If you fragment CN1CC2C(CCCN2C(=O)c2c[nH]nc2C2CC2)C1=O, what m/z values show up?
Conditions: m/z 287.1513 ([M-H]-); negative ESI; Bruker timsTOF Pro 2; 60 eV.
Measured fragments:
133.0404 (999), 107.0625 (205), 119.0239 (154), 77.0392 (121), 148.0504 (106), 151.0864 (49), 65.9982 (46), 134.0367 (38), 92.0269 (35), 135.0581 (30), 91.0306 (28), 134.0492 (28)
